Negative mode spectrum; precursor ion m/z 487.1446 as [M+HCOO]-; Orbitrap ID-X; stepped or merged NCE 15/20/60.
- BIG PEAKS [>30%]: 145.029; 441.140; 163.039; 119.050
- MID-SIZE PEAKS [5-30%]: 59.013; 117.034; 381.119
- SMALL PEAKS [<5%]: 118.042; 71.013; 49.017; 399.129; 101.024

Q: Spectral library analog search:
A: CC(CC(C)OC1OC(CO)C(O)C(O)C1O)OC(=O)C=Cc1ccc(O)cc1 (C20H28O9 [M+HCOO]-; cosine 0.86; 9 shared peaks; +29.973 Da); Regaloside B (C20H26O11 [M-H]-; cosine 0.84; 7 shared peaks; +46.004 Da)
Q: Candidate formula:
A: C20H26O11
Q: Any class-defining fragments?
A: 163.039 = coumarate, 59.013 = acetate or sugar cross-ring ion
Q: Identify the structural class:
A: Lipids and lipid-like molecules > Glycerolipids
Q: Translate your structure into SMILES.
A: CC(=O)OCC(COC1OC(CO)C(O)C(O)C1O)OC(=O)C=Cc1ccc(O)cc1
Q: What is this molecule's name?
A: Regaloside I
Q: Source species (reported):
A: Lilium auratum
